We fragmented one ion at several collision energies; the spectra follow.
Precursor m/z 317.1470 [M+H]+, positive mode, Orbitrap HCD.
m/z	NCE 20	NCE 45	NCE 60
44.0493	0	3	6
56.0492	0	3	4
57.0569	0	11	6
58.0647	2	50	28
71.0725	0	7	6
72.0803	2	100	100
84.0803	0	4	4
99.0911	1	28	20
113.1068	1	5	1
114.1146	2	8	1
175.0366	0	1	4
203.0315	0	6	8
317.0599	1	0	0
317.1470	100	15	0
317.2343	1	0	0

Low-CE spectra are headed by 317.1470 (C15H20F3N2O2+); high-CE spectra are headed by 72.0803 (C4H10N+).
fragments: 99.0911 C5H11N2+, 72.0803 C4H10N+, 58.0647 C3H8N+, 57.0569 C3H7N+
formula: C15H19F3N2O2
smiles: CCN1CCN(Cc2ccc(C(=O)O)cc2C(F)(F)F)CC1
